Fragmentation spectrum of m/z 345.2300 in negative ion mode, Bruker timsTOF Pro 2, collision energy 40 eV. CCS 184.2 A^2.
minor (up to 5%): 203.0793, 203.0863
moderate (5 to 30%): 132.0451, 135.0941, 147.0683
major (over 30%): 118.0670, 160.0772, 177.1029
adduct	[M-H]-
formula	C19H30N4O2
smiles	C1CCCC(C)N1CCNC(=O)NCCc1ccc(NC(C)=O)cc1
name	N-{4-[2-({[2-(2-methylpiperidin-1-yl)ethyl]carbamoyl}amino)ethyl]phenyl}acetamide
